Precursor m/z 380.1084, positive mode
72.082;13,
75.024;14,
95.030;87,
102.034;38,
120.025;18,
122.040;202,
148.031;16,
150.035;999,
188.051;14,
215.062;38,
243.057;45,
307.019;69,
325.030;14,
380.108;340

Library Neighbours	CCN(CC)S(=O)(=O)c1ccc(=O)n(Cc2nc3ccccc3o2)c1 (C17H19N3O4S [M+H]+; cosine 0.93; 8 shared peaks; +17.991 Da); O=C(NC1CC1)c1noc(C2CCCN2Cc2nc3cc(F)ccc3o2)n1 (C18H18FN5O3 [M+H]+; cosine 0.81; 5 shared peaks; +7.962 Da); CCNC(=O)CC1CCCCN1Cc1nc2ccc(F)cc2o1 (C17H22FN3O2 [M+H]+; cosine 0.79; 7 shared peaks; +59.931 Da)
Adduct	[M+H]+
Neutral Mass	379.1002
Candidate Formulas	C16H17N3O8 (-1.2 ppm), C17H18FN3O4S (+2.4 ppm), C11H23ClFN3O6S (+8.2 ppm), C20H12F3N5 (-8.9 ppm); 135 CHNOPSFCl formulas within 10 ppm
Formula	C17H18FN3O4S
Fragments	307.019 C13H8FN2O4S+, 243.057 C13H8FN2O2+, 150.035 C8H5FNO+, 122.040 C7H5FN+, 102.034 C7H4N+
Neutral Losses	C4H11N (diethylamine) to 307.019
Smiles	CCN(CC)S(=O)(=O)c1ccc(=O)n(Cc2nc3cc(F)ccc3o2)c1
Name	N,N-diethyl-1-[(5-fluoro-1,3-benzoxazol-2-yl)methyl]-6-oxo-1,6-dihydropyridine-3-sulfonamide
Instrument	Bruker timsTOF Pro 2
Collision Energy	20/40/60 eV combined
Ccs	190.3
